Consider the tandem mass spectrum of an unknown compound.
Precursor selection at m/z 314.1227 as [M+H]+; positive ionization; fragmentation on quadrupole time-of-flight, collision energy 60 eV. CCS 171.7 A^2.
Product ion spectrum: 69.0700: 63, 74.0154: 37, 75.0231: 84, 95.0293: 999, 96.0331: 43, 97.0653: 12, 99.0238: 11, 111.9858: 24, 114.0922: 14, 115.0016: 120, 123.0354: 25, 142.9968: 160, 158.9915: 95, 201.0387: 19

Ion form [M+H]+; neutral M computed as 314.1227 - 1.0073 = 313.1154.
Entry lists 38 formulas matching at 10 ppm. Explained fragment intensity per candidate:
C15H20FNO3S +2.0 ppm, 98%
C9H21FN5O2PS +5.3 ppm, 94%
C8H17F2N7O2S +6.9 ppm, 93%
The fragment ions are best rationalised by C15H20FNO3S (delta +2.0 ppm, RDBE 6).
Taking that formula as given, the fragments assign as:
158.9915 C6H4FO2S+, loss of C9H17NO
142.9968 C6H4FOS+, loss of C9H17NO2
115.0016 C5H4FS+, loss of C10H17NO3
95.0293 C6H4F+, loss of C9H17NO3S
75.0231 C6H3+, loss of C9H18FNO3S
Taken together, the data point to O=C(NCCCS(=O)(=O)c1cccc(F)c1)C1CCCC1 (C15H20FNO3S).
